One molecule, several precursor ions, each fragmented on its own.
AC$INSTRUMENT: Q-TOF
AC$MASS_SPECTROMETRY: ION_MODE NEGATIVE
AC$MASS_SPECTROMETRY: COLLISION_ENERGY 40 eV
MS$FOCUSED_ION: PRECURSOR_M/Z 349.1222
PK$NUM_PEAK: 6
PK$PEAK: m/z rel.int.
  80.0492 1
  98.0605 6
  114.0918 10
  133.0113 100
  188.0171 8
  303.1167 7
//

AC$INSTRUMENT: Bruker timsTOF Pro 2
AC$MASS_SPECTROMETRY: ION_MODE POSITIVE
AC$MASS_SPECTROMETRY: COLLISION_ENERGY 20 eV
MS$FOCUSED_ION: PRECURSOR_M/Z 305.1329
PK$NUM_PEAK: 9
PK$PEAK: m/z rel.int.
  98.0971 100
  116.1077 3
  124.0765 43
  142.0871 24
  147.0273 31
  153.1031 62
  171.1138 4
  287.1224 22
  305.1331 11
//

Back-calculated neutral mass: 304.1240 from 349.1222 as [M+HCOO]-, 304.1256 from 305.1329 as [M+H]+.
Question: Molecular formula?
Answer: C16H20N2O2S
Question: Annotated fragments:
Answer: from the [M+HCOO]- precursor, 303.1167 C16H19N2O2S-; 188.0171 C10H6NOS-; 133.0113 C8H5S-; 114.0918 C6H12NO-; 98.0605 C5H8NO-
Question: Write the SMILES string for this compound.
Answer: CC1(O)CCCN(C(=O)NCc2cc3ccccc3s2)C1
Question: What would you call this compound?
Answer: N-[(1-benzothiophen-2-yl)methyl]-3-hydroxy-3-methylpiperidine-1-carboxamide
